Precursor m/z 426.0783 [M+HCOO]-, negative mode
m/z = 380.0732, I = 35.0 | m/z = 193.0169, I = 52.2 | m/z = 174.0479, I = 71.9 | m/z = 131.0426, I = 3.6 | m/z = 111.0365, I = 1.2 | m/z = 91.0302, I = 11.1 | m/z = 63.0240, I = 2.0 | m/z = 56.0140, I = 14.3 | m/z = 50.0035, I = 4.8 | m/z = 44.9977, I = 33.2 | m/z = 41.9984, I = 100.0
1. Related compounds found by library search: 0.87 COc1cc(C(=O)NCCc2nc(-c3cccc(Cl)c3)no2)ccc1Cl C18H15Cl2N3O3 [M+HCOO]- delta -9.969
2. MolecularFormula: C16H14ClF2N5O2
3. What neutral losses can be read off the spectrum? CH2O2 (formic acid from the adduct) to 380.0732
4. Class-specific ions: 41.9984 = cyanate
5. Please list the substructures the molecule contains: amide, benzene ring, pyrazole, aryl chloride
6. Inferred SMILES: Cn1cc(C(=O)NCCc2nc(-c3ccc(Cl)cc3)no2)c(C(F)F)n1
7. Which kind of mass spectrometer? Orbitrap ID-X, MSn scans merged into one pseudo-MS2
8. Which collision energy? stepped or merged NCE 15/20/40/60
